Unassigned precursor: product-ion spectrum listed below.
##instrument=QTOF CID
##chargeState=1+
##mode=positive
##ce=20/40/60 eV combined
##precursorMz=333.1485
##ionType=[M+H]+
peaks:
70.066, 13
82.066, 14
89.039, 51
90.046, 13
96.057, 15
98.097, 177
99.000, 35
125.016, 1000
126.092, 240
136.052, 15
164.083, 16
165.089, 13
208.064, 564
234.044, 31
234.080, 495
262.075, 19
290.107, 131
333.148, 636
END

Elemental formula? C17H21ClN4O. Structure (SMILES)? CC1NCCCC1C(=O)Nc1nccn1Cc1ccccc1Cl. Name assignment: (2R,3R)-N-{1-[(2-chlorophenyl)methyl]-1H-imidazol-2-yl}-2-methylpiperidine-3-carboxamide.
